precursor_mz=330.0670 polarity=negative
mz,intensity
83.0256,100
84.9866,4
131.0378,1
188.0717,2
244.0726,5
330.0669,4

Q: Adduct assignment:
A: [M-H]-
Q: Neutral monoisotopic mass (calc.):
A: 331.0739
Q: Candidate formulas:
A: C14H13N5O3S (+1.1 ppm), C10H16ClF2N3O5 (-1.1 ppm), C10H18FNO8S (+1.7 ppm), C9H20Cl2N5O2P (+3.4 ppm); 77 CHNOPSFCl formulas within 10 ppm
Q: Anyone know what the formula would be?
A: C14H13N5O3S
Q: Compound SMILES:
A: COc1ccccc1C(NC(=O)c1cnns1)c1noc(C)n1
Q: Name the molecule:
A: N-[(2-methoxyphenyl)(5-methyl-1,2,4-oxadiazol-3-yl)methyl]-1,2,3-thiadiazole-5-carboxamide
Q: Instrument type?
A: Bruker timsTOF Pro 2
Q: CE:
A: 20/40/60 eV combined
Q: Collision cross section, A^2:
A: 179.4
